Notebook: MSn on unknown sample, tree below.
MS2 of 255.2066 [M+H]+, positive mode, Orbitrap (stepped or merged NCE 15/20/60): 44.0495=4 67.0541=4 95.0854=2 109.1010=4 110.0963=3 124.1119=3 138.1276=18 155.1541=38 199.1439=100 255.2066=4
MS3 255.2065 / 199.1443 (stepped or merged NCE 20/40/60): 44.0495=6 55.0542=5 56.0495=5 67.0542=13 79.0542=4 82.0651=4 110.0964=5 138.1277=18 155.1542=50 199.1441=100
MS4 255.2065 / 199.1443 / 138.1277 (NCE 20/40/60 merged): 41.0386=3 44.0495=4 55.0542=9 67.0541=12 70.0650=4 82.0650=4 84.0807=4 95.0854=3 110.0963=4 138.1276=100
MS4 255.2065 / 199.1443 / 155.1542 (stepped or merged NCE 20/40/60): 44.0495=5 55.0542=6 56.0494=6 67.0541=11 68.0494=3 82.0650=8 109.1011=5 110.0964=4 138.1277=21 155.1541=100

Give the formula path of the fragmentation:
C14H27N2O2+, minus C4H8 gives C10H19N2O2+, minus CH3NO2 gives C9H16N+
C14H27N2O2+, minus C4H8 gives C10H19N2O2+, minus CO2 gives C9H19N2+
From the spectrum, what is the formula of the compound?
C14H26N2O2
SMILES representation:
CC(C)(C)OC(=O)N1CCC2(CCCNC2)CC1
